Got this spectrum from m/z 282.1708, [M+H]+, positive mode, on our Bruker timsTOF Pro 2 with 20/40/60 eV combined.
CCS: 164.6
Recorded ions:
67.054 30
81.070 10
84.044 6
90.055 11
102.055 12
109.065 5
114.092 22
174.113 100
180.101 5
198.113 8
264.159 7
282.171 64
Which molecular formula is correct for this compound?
C15H23NO4
Predicted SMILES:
O=C(O)CCN(C(=O)CC1C=CCC1)C1CCOCC1
Putative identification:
3-[2-(cyclopent-2-en-1-yl)-N-(oxan-4-yl)acetamido]propanoic acid
